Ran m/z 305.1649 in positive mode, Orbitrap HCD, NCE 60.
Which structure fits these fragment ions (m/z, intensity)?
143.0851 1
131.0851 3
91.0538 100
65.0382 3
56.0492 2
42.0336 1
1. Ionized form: [M+H]+
2. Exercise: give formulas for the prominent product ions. 131.0851 C10H11+, 91.0538 C7H7+
3. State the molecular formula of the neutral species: C20H20N2O
4. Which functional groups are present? tertiary amine, nitrile, benzene ring, piperidine
5. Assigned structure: N#CC1OC2(CCN(Cc3ccccc3)CC2)c2ccccc21
